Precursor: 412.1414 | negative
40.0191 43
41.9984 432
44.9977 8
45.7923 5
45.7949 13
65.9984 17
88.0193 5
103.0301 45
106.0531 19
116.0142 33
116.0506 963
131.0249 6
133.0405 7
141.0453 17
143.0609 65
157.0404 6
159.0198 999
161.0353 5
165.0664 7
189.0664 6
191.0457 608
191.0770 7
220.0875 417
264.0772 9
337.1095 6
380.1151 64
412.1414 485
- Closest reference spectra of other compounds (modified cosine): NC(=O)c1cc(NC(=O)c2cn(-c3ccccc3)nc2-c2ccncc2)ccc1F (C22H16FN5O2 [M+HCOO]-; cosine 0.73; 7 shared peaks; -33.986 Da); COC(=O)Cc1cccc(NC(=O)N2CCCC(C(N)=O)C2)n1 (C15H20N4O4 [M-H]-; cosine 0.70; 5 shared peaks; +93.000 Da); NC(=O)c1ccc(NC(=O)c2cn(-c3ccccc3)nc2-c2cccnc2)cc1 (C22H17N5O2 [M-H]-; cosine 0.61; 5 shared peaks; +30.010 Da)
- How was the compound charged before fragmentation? [M-H]-
- Mass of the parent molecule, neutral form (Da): 413.1488
- Formula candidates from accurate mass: C23H19N5O3 (-0.3 ppm), C17H26F3NO5S (+0.7 ppm), C15H28F5NO2S2 (+1.2 ppm), C10H24ClF4N9S (-3.2 ppm), C13H25F5N3O4P (-3.9 ppm); 70 CHNOPSFCl formulas within 5 ppm
- Elemental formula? C23H19N5O3
- Elemental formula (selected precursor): C23H18N5O3-
- Assign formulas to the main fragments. 191.0457 C9H7N2O3-; 159.0198 C8H3N2O2-; 41.9984 CNO-
- Notable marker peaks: 41.9984 = cyanate
- Structure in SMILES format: c1cc(NC(=O)c2cn(-c3ccccc3)nc2-c2cccnc2)ccc1NC(=O)OC
- Instrument: Orbitrap ID-X, MSn scans merged into one pseudo-MS2
- Which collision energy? stepped or merged NCE 20/30/40/45/60
